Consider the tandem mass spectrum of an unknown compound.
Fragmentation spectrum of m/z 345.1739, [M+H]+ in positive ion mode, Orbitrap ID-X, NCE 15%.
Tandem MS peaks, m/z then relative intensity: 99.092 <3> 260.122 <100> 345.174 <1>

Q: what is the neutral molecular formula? C18H24N4OS. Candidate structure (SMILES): CC(C)NC(=O)N1CCN(Cc2nc(-c3ccccc3)cs2)CC1.
